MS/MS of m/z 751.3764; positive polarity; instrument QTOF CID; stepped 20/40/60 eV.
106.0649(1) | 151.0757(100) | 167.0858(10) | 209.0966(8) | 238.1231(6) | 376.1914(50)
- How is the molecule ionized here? [2M+H]+
- What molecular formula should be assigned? C24H25NO3
- Major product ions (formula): 376.1914 C24H26NO3+, 238.1231 C16H16NO+, 209.0966 C15H13O+, 167.0858 C13H11+, 151.0757 C9H11O2+
- Predicted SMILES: C(CC(=O)NCc1ccc(OC)c(OC)c1)(c1ccccc1)c1ccccc1
